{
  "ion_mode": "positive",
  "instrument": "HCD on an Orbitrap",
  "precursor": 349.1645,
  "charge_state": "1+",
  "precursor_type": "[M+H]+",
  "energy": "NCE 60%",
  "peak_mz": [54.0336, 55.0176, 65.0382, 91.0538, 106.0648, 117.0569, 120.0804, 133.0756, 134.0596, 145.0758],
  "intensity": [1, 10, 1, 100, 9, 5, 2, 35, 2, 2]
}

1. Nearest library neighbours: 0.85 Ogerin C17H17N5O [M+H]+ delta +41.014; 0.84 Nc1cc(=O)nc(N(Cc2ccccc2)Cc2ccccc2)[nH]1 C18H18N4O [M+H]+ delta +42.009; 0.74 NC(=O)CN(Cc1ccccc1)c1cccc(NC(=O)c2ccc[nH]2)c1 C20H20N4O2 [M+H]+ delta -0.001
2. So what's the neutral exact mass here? 348.1586
3. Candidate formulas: C12H24N6O4S (-2.2 ppm), C20H20N4O2 (-4.0 ppm), C11H22FN8O2P (-4.3 ppm), C12H22ClFN8O (-4.9 ppm); 33 CHNOPSFCl formulas within 5 ppm
4. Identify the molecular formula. C20H20N4O2
5. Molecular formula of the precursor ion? C20H21N4O2+
6. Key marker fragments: 91.0538 = benzyl/tropylium
7. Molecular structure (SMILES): c1(NC(=O)N2CC(c3nc(Cc4ccccc4)no3)C2)ccc(C)cc1
